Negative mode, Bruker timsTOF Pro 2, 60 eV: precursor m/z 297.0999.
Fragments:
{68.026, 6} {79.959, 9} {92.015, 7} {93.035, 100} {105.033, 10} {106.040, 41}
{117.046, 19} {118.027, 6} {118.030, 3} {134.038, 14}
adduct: [M-H]-
candidate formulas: C10H17F3N4OS (-1.1 ppm), C15H14N4O3 (+2.0 ppm), C11H22O7S (-4.9 ppm); 37 CHNOPSFCl formulas within 10 ppm
formula: C15H14N4O3
smiles: COc1ccccc1C(=O)NCc1nc(-c2ccco2)n[nH]1
